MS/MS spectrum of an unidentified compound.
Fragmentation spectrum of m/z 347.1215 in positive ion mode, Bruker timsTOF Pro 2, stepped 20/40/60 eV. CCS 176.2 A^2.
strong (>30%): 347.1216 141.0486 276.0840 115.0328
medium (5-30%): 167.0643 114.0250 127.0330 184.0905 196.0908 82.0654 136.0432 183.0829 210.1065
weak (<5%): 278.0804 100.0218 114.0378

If [M+H]+ is correct, the neutral compound is 347.1215 - 1.0073 = 346.1142 Da.
Exam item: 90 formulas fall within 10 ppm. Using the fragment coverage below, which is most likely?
C13H20ClFN6S -0.1 ppm, 81%
C8H17F3N8O2S -1.5 ppm, 81%
C11H16F2N8OS +1.8 ppm, 98%
C13H22N4O3S2 +2.6 ppm, 98%
C11H24FN2O5PS +4.2 ppm, 92%
Rather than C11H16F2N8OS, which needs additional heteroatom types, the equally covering C13H22N4O3S2 is selected (+2.6 ppm, RDBE 5).
Candidate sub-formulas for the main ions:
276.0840 C10H18N3O2S2+, loss of C3H5NO
167.0643 C8H11N2S+, loss of C5H12N2O3S
141.0486 C6H9N2S+, loss of C7H14N2O3S
115.0328 C4H7N2S+, loss of C9H16N2O3S
114.0250 C4H6N2S+, loss of C9H17N2O3S
In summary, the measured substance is Cc1csc(N2CCN(CCS(=O)(=O)CCC(N)=O)CC2)n1, of composition C13H22N4O3S2.
